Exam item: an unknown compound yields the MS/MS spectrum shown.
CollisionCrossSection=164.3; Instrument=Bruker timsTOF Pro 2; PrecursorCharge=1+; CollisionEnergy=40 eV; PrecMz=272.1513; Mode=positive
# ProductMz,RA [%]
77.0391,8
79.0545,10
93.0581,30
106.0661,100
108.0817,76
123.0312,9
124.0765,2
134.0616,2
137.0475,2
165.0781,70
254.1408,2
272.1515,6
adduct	[M+H]+
precursor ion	C14H18N5O+
formula	C14H17N5O
smiles	CCc1ccnc(C(=O)Nc2nnc3n2CCCC3)c1
